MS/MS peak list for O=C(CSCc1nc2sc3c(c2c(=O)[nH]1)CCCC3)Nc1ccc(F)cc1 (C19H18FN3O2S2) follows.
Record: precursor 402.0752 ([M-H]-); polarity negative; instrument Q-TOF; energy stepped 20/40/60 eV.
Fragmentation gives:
86.991 13
149.029 21
150.038 100
162.002 12
176.042 9
177.049 47
182.009 40
219.060 24
224.019 31
249.017 8
368.088 14
402.075 98
